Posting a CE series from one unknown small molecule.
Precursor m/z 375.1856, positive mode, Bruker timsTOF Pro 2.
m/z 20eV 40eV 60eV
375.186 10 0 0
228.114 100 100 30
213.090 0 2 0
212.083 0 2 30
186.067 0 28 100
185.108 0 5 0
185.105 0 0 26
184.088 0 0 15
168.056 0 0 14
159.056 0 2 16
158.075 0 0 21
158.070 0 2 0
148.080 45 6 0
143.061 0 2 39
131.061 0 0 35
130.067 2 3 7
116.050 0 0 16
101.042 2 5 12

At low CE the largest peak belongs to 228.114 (C13H14N3O+); by high CE, 186.067 (C10H8N3O+) is largest.
{"adduct": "[M+H]+", "fragments": "228.114 C13H14N3O+, 212.083 C12H10N3O+, 186.067 C10H8N3O+, 184.088 C11H10N3+, 168.056 C10H6N3+, 148.080 C6H14NOS+, 143.061 C9H7N2+, 101.042 C5H9S+", "formula": "C19H26N4O2S", "name": "6-methyl-1-oxo-N-[1-phenyl-5-(propan-2-yl)-1H-pyrazol-4-yl]-1lambda4,4-thiazepane-4-carboxamide", "smiles": "CC1CN(C(=O)Nc2cnn(-c3ccccc3)c2C(C)C)CCS(=O)C1"}
